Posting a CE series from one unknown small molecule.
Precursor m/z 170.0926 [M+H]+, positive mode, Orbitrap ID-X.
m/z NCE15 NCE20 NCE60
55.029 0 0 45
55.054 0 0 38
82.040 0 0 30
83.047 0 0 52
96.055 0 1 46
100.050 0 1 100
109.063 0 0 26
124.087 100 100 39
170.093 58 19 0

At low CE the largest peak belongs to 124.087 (C6H10N3+); by high CE, 100.050 (C3H6N3O+) is largest.
- Key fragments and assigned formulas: 124.087 C6H10N3+; 109.063 C5H7N3+; 100.050 C3H6N3O+; 96.055 C4H6N3+; 83.047 C3H5N3+; 82.040 C3H4N3+; 55.054 C4H7+
- Based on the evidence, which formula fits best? C7H11N3O2
- Output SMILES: CC(C)C(C(=O)O)c1ncn[nH]1
